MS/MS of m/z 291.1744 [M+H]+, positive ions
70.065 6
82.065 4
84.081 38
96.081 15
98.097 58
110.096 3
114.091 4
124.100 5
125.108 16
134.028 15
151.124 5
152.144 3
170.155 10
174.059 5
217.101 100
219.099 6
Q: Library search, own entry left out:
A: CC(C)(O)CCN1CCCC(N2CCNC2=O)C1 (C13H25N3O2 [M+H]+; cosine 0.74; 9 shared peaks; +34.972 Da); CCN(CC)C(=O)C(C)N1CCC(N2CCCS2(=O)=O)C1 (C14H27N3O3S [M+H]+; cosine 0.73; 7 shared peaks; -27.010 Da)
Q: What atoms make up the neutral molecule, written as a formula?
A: C13H26N2O3S
Q: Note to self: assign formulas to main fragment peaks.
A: 217.101 C9H17N2O2S+; 170.155 C10H20NO+; 134.028 C4H8NO2S+; 125.108 C7H13N2+; 98.097 C6H12N+; 96.081 C6H10N+; 84.081 C5H10N+; 70.065 C4H8N+
Q: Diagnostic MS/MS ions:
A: 84.081 = tetrahydropyridinium (piperidine type)
Q: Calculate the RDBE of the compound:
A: 2
Q: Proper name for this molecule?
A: 2-[1-(3-hydroxy-3-methylbutyl)piperidin-3-yl]-1lambda6,2-thiazolidine-1,1-dione
Q: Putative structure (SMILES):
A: C(C)(C)(O)CCN1CCCC(N2CCCS2(=O)=O)C1
Q: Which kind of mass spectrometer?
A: Bruker timsTOF Pro 2
Q: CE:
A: 40 eV
Q: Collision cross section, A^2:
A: 164.5
